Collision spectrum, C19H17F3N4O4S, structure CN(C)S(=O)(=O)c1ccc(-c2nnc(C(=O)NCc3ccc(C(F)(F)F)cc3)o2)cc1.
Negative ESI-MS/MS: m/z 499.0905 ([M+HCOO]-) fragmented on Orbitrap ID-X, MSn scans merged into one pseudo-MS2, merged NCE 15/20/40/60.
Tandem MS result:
41.998(999) (CNO-)
101.027(29)
144.033(178)
252.044(539) (C10H10N3O3S-)
453.085(80) (C19H16F3N4O4S-)
